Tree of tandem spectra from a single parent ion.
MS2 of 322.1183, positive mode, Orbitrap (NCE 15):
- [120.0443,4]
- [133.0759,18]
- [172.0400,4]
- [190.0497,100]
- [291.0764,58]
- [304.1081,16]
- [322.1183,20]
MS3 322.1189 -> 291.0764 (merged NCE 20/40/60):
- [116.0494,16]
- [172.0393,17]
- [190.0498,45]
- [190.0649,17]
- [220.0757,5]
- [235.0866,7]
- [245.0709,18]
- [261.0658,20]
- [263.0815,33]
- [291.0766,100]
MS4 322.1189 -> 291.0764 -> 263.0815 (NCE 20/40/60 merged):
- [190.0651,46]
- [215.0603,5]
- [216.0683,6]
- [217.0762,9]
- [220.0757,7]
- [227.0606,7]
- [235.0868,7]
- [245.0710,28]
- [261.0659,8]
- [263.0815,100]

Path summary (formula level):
C18H16N3O3+ -(CH5N)-> C17H11N2O3+ -(CO)-> C16H11N2O2+
Adduct: [M+H]+
Formula: C18H15N3O3
Smiles: CNC(=O)c1cccc(NC(=O)c2cc3ccccc3[nH]c2=O)c1
